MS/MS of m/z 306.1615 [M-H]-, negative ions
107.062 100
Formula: C19H21N3O
Precursor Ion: C19H20N3O-
Fragments: 107.062 C6H7N2-
Smiles: c1cnc(C)cc1NC(=O)N1CCC(=Cc2ccccc2)CC1
Instrument: Bruker timsTOF Pro 2
Collision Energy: 60 eV
Ccs: 186.1
